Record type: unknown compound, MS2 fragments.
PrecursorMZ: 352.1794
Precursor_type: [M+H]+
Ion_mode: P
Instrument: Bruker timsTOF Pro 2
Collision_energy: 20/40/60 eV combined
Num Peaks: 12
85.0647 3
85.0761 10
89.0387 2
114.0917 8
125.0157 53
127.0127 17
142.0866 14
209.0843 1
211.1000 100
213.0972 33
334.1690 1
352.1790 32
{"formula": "C18H26ClN3O2", "smiles": "O=C(NCC(=O)N1CCN(Cc2cccc(Cl)c2)CC1)C(C)(C)C"}
